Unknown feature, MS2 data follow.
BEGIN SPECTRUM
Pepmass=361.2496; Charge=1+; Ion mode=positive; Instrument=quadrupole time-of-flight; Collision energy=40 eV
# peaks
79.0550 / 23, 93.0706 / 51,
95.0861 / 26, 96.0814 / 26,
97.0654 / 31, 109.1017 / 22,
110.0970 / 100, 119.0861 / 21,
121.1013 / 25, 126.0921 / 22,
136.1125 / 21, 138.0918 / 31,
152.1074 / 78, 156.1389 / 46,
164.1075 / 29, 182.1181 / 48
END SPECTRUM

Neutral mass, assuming [M+H]+: 361.2496 - 1.0073 = 360.2423 Da.
The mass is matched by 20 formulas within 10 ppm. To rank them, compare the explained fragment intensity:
C14H32N8OS +1.0 ppm, 100%
C21H32N2O3 +2.9 ppm, 100%
C15H33N6O2P +5.7 ppm, 100%
C14H29FN8O2 +7.1 ppm, 100%
C18H33FN2O4 -0.3 ppm, 92%
Result: C21H32N2O3 (+2.9 ppm, RDBE 7). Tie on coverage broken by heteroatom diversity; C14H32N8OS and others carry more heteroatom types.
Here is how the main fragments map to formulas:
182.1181 C10H16NO2+, loss of C11H17NO
156.1389 C9H18NO+, loss of C12H15NO2
152.1074 C9H14NO+, loss of C12H19NO2
110.0970 C7H12N+, loss of C14H21NO3
93.0706 C7H9+, loss of C14H24N2O3
For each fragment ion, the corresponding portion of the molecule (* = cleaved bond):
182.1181 *C(=O)N1CCCC2(CCOCC2)C1
156.1389 *N1CCCC2(CCOCC2)C1
152.1074 *N1CCCC2(CCOCC2)C1
93.0706 *Cc1cccc(*)c1
Annotated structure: N-[2-(3-propoxyphenyl)ethyl]-9-oxa-2-azaspiro[5.5]undecane-2-carboxamide (C21H32N2O3), C(CC)Oc1cccc(CCNC(=O)N2CCCC3(CCOCC3)C2)c1
